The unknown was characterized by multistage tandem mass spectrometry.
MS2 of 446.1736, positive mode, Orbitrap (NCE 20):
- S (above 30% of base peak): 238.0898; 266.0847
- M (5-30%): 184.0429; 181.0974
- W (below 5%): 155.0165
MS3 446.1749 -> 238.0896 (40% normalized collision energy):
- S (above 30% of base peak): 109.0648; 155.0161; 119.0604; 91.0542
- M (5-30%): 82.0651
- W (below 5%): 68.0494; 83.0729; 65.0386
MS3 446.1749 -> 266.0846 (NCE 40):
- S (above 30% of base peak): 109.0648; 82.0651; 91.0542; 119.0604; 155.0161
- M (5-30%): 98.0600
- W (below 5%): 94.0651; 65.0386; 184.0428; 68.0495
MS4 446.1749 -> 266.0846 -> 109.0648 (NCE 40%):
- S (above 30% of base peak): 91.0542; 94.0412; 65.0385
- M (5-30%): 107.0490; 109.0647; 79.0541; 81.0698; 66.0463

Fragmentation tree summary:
C22H28N3O5S+ -(C10H12N2O3)-> C12H16NO2S+
C22H28N3O5S+ -(C9H12N2O2)-> C13H16NO3S+
Which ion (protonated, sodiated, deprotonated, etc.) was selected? [M+H]+
Based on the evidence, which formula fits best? C22H27N3O5S
Any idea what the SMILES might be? CCOC(=O)Nc1ccc(NC(=O)C2CCN(S(=O)(=O)c3ccc(C)cc3)CC2)cc1
